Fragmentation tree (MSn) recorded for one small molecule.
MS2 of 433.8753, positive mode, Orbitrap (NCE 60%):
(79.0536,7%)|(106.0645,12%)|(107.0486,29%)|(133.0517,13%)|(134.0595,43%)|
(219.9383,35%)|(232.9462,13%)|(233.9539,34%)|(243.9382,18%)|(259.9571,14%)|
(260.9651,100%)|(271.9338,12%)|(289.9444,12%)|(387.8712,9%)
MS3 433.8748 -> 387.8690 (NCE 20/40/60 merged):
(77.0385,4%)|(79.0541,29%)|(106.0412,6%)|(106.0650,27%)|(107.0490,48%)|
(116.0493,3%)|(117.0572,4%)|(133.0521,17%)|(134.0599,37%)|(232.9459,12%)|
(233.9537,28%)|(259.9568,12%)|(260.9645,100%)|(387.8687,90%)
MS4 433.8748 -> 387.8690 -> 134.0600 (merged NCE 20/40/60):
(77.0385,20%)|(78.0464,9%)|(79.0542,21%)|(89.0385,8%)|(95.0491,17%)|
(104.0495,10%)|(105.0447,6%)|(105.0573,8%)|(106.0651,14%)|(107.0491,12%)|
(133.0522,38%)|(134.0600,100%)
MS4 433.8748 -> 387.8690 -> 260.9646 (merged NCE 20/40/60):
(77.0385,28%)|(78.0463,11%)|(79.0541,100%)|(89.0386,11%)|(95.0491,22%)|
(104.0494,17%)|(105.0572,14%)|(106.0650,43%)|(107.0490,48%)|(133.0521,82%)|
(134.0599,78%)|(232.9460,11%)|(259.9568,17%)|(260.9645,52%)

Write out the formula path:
C9H10I2NO3+ -(CH2O2)-> C8H8I2NO+ -(I2)-> C8H8NO+
C9H10I2NO3+ -(CH2O2)-> C8H8I2NO+ -(I)-> C8H8INO+
Q: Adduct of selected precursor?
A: [M+H]+
Q: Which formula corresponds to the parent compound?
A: C9H9I2NO3
Q: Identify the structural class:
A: Carboxylic acids and derivatives
Q: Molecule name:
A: 3,5-Diiodo-L-tyrosine
Q: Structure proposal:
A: NC(Cc1cc(I)c(O)c(I)c1)C(=O)O
